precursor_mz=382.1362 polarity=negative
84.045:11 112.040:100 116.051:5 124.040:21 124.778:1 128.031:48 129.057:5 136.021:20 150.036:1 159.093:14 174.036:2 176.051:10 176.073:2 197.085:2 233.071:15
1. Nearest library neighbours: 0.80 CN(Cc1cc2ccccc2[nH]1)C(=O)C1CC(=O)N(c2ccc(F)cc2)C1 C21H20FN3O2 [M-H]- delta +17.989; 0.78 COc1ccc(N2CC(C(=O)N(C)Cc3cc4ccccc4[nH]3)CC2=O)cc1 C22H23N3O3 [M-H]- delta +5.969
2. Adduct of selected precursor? [M-H]-
3. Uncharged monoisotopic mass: 383.1445
4. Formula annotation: C21H19F2N3O2
5. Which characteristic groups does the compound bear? amide, lactam, benzene ring, indole, aryl fluoride
6. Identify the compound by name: 1-(2,6-difluorophenyl)-N-[(1H-indol-2-yl)methyl]-N-methyl-5-oxopyrrolidine-3-carboxamide
7. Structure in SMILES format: CN(Cc1cc2ccccc2[nH]1)C(=O)C1CC(=O)N(c2c(F)cccc2F)C1
8. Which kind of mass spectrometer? Bruker timsTOF Pro 2
9. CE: 40 eV
10. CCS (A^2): 213.2
